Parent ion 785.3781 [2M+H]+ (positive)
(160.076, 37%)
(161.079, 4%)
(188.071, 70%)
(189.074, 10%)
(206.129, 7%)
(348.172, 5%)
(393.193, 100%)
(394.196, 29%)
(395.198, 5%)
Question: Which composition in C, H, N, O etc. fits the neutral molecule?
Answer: C22H24N4O3
Question: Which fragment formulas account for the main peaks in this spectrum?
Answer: 393.193 C22H25N4O3+, 188.071 C11H10NO2+, 160.076 C10H10NO+
Question: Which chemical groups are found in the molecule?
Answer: amide; lactam; tertiary amine; benzene ring
Question: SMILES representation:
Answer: NC(=O)CN1CCc2ccc(NC(=O)CN3CCc4ccccc4C3=O)cc2C1
Question: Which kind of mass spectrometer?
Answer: Bruker timsTOF Pro 2
Question: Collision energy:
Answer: 20/40/60 eV combined
Question: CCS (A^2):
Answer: 269.6
